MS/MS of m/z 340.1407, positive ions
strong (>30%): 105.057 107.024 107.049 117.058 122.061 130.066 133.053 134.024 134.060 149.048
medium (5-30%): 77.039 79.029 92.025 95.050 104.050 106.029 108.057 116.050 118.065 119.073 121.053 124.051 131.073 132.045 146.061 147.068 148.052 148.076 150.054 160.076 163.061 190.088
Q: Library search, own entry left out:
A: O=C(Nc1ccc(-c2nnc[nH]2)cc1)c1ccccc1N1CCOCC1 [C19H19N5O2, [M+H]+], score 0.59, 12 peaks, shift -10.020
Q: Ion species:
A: [M+H]+
Q: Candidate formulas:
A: C17H17N5O3 (+0.8 ppm), C12H18ClN9O (+3.4 ppm), C15H14FN9 (-6.5 ppm), C17H17F4N3 (-7.2 ppm); 49 CHNOPSFCl formulas within 10 ppm
Q: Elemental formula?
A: C17H17N5O3
Q: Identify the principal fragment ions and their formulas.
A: 134.060 C8H8NO+, 134.024 C7H4NO2+, 133.053 C6H5N4+
Q: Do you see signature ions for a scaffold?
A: 77.039 = phenyl
Q: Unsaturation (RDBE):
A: 12
Q: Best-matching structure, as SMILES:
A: c12ncnc(NC3CC(=O)N(c4ccc(OC)cc4)C3)c1c(C)no2
Q: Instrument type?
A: Bruker timsTOF Pro 2
Q: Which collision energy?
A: 60 eV
Q: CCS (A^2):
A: 187.8
